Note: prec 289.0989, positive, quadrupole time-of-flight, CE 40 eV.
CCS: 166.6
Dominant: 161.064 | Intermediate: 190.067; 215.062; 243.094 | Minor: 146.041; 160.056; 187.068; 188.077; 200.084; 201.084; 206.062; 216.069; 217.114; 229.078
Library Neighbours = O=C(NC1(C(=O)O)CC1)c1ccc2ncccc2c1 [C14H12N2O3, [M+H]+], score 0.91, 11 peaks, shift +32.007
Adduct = [M+H]+
Neutral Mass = 288.0910
Formula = C15H13FN2O3
Fragments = 243.094 C14H12FN2O+, 215.062 C12H8FN2O+, 161.064 C10H8FN+
Groups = carboxylic acid; amide; benzene ring; pyridine; aryl fluoride
Smiles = c1(C(=O)NC2(C(=O)O)CC2)cc(C)nc2cc(F)ccc12
